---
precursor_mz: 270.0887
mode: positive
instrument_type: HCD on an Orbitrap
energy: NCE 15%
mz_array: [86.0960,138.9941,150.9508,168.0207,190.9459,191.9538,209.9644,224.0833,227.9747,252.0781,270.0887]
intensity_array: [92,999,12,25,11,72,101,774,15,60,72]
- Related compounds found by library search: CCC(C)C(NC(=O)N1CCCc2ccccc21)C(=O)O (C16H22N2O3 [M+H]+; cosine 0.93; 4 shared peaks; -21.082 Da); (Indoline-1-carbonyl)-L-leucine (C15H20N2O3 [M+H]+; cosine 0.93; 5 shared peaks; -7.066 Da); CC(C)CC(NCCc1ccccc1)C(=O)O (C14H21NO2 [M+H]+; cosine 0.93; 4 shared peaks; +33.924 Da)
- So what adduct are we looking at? [M+H]+
- Exact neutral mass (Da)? 269.0819
- Which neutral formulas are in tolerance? C11H18ClF2NS (-0.9 ppm), C13H16ClNO3 (-1.7 ppm), C7H17ClN5O2P (+2.2 ppm); 12 CHNOPSFCl formulas within 5 ppm
- Neutral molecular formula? C13H16ClNO3
- Predicted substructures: carboxylic acid, amide, benzene ring, aryl chloride
- Best-matching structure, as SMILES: C(=O)(O)C(CC(C)C)NC(=O)c1ccccc1Cl
